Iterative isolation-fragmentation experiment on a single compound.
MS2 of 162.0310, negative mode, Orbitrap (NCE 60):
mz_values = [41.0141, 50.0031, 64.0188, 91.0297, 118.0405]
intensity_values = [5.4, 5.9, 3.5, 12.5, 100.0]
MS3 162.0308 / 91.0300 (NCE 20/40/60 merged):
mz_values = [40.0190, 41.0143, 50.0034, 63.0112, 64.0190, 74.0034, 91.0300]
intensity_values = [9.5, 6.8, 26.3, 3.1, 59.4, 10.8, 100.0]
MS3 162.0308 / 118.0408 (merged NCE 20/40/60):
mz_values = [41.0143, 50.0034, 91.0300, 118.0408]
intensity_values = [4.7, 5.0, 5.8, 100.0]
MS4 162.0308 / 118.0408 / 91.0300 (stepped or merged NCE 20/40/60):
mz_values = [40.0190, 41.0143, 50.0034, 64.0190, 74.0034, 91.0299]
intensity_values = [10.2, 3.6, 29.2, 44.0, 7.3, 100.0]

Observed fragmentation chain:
C7H4N3O2-, minus CO2 gives C6H4N3-, minus CHN gives C5H3N2-
{"adduct": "[M-H]-", "formula": "C7H5N3O2", "smiles": "O=C(O)c1cnc2nc[nH]c2c1", "name": "3H-IMIDAZO[4,5-B]PYRIDINE-6-CARBOXYLIC ACID"}
